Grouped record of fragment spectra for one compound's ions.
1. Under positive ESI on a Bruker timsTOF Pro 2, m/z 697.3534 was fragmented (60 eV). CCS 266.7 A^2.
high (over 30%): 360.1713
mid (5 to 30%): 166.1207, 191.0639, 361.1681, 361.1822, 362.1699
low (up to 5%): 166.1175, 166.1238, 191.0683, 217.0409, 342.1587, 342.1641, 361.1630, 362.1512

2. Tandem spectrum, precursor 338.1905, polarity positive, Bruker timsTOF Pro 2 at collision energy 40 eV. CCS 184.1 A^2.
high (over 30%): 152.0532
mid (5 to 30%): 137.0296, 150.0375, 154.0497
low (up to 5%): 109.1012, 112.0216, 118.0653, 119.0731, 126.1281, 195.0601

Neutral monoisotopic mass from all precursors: 337.1821 from 697.3534 as [2M+Na]+, 337.1832 from 338.1905 as [M+H]+.
State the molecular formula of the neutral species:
C17H27N3O2S
Assigned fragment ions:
from the [M+H]+ precursor, 152.0532 C8H10NS+, 150.0375 C8H8NS+, 137.0296 C7H7NS+
Any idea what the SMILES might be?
Cc1cnc(C(NC(=O)NCC2(O)CCCCCC2)C2CC2)s1
